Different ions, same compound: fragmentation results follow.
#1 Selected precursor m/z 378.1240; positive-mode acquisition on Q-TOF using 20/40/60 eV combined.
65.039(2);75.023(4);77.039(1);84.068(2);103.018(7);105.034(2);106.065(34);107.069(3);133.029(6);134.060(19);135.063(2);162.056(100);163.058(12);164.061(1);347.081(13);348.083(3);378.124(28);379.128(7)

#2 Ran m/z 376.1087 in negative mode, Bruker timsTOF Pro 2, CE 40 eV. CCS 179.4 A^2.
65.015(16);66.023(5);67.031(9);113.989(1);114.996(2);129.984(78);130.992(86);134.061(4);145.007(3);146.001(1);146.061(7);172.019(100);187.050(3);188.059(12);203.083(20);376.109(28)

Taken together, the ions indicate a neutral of 377.1167 from 378.1240 as [M+H]+; 377.1160 from 376.1087 as [M-H]-.
Candidate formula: C16H19N5O4S. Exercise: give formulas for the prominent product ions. from the [M-H]- precursor, 203.083 C11H11N2O2-, 172.019 C5H6N3O2S-, 130.992 C3H3N2O2S-, 67.031 C3H3N2-, 65.015 C3HN2-. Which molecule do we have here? N-methyl-3-[4-(1H-pyrazole-3-sulfonyl)piperazine-1-carbonyl]benzamide. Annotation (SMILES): CNC(=O)c1cccc(C(=O)N2CCN(S(=O)(=O)c3cc[nH]n3)CC2)c1.
